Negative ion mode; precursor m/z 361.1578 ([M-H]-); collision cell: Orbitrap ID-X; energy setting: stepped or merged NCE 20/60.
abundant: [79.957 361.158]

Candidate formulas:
C16H24F2N2O5 (-0.7 ppm), C9H24F2N8O3S (-2.6 ppm), C17H25F3N2OS (+3.1 ppm), C19H26N2O3S (-3.7 ppm); 38 CHNOPSFCl formulas within 5 ppm
Molecular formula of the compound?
C19H26N2O3S
Formula, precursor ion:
C19H25N2O3S-
Major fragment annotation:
79.957 O3S-
Calculate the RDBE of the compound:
8
Which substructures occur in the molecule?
aniline nitrogen; sulfonic acid; benzene ring
Structure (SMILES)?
Cc1cc(-c2cc(C)c(NCCCS(=O)(=O)O)c(C)c2)cc(C)c1N
Compound:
TMB-PS
